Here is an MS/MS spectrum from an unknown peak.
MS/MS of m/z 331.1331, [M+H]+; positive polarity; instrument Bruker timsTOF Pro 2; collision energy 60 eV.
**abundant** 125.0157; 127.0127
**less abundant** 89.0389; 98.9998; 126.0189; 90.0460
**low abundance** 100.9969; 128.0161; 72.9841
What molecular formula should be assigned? C17H19ClN4O
Putative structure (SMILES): O=C(Nc1ncn(Cc2ccc(Cl)cc2)n1)C1CC12CCCC2
